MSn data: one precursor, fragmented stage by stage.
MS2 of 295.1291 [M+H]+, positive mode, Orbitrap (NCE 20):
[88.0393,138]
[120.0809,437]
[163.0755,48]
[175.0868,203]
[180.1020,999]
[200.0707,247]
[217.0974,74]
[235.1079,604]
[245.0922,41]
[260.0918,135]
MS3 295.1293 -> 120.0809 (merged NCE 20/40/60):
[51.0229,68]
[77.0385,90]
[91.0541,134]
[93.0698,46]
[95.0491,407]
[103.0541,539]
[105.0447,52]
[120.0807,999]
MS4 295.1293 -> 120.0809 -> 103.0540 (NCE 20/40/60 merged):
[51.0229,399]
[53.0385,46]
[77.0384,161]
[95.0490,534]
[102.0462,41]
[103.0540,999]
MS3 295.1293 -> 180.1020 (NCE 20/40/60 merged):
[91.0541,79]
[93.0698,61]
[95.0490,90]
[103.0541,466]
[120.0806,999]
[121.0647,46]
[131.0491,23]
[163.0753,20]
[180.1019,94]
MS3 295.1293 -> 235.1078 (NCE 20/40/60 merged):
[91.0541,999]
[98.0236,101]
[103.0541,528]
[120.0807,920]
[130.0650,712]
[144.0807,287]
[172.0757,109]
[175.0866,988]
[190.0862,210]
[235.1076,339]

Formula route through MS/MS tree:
C14H19N2O5+ -(C6H9NO5)-> C8H10N+ -(H3N)-> C8H7+
C14H19N2O5+ -(C4H5NO3)-> C10H14NO2+
C14H19N2O5+ -(C2H4O2)-> C12H15N2O3+
{"formula": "C14H18N2O5", "class": "Carboxylic acids and derivatives / Amino acids, peptides, and analogues", "smiles": "COC(=O)C(Cc1ccccc1)NC(=O)C(N)CC(=O)O", "name": "aspartame"}
